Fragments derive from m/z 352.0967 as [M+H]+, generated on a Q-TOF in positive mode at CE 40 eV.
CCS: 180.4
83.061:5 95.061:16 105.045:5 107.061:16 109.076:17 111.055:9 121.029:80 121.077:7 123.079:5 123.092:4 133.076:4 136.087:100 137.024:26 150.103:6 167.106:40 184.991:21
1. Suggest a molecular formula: C15H17N3O5S
2. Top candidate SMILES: Cn1cc(C2CN(S(=O)(=O)c3ccc4c(c3)OCO4)CCO2)cn1
